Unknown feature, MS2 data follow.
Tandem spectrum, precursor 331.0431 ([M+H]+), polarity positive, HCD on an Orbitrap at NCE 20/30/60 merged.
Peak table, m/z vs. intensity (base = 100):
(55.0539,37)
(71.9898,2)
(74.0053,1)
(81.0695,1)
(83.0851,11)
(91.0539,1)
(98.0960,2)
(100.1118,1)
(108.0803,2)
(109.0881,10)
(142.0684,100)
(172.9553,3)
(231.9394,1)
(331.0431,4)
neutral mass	330.0360
precursor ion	C14H17Cl2N2OS+
formula	C14H16Cl2N2OS
rdbe	7
smiles	O=C(NC(=S)N1CCCCCC1)c1ccc(Cl)cc1Cl
